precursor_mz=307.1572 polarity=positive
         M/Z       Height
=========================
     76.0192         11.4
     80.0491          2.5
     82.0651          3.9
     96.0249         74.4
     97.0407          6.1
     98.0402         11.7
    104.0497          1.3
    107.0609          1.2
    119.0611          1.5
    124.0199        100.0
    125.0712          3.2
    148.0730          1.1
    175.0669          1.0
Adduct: [M+H]+
Candidate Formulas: C8H19FN10S (+0.1 ppm), C15H19FN4O2 (+2.4 ppm), C18H26S2 (+7.6 ppm), C12H23FN4O2S (-8.7 ppm); 25 CHNOPSFCl formulas within 10 ppm
Formula: C15H19FN4O2
Rdbe: 8
Smiles: CC(C)N1C(=O)NC2CN(C(=O)c3ccncc3F)CCC21
Instrument: Bruker timsTOF Pro 2
Collision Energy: 60 eV
Ccs: 184.8
